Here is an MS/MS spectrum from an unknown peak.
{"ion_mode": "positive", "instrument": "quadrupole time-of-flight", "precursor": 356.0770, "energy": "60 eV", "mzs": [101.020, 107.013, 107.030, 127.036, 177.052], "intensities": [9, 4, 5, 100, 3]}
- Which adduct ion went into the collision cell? [M+H]+
- Which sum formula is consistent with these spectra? C16H15F2NO4S
- Report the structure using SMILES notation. CN(Cc1ccc(F)c(F)c1)S(=O)(=O)c1ccc2c(c1)OCCO2
